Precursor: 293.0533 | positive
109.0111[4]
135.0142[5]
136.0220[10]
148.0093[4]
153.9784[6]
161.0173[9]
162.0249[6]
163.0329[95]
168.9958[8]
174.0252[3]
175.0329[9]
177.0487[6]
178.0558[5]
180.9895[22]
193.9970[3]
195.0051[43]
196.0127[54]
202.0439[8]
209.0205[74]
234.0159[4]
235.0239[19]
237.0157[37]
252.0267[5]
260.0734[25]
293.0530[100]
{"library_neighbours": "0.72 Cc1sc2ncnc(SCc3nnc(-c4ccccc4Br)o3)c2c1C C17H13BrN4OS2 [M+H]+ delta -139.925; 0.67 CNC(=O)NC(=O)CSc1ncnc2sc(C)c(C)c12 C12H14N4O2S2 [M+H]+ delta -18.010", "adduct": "[M+H]+", "formula": "C12H12N4OS2", "groups": "thioether, thiophene, pyrimidine", "smiles": "Cc1nnc(CSc2ncnc3sc(C)c(C)c23)o1", "instrument": "Bruker timsTOF Pro 2", "collision_energy": "stepped 20/40/60 eV", "ccs": "160.1"}
